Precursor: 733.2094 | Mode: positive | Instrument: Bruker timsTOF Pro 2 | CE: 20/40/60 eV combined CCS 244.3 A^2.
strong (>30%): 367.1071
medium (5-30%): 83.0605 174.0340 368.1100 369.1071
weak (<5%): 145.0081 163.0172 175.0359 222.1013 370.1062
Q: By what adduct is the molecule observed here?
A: [2M+H]+
Q: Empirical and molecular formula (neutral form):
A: C15H18N4O5S
Q: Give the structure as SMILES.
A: Cn1cnc(S(=O)(=O)NCC(=O)Nc2ccc3c(c2)OCCCO3)c1
